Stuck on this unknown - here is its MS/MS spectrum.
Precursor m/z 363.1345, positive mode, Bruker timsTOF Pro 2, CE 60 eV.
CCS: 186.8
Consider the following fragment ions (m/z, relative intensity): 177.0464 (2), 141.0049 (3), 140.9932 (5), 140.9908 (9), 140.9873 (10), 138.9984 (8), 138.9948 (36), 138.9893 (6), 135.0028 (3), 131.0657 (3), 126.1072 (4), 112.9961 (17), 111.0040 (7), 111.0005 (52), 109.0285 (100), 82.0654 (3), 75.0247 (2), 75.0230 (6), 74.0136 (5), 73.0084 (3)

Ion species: [M+Na]+
Best-fit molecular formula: C16H24N2O4S
Any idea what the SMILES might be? Cc1ccc(C(=O)N2CCCC(S(=O)(=O)NC3CCCC3)C2)o1
